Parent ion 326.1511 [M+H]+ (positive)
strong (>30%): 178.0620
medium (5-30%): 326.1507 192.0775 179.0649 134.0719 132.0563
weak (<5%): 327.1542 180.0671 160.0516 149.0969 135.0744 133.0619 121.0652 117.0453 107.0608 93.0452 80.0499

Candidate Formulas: C15H26ClF2NS (-1.3 ppm), C10H21ClFN7O2 (+2.8 ppm), C18H19N3O3 (+3.6 ppm), C15H23ClF3NO (+5.5 ppm), C13H25F2N3S2 (-6.1 ppm); 36 CHNOPSFCl formulas within 10 ppm
Formula: C18H19N3O3
Groups: ester, methoxy, benzene ring, pyridine, imidazole
Smiles: COc1ccccc1CC(C)OC(=O)c1cnc2c(c1)ncn2C
Instrument: Bruker timsTOF Pro 2
Collision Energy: 20/40/60 eV combined
Ccs: 182.2
